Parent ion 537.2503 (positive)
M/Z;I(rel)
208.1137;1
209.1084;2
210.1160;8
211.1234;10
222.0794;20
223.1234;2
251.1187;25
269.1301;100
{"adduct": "[2M+H]+", "formula": "C16H16N2O2", "fragments": "269.1301 C16H17N2O2+; 251.1187 C16H15N2O+; 222.0794 C14H10N2O+", "smiles": "CCn1c2ccccc2c2cc(NC(=O)CO)ccc21", "instrument": "Bruker timsTOF Pro 2", "collision_energy": "40 eV", "ccs": "223.8"}
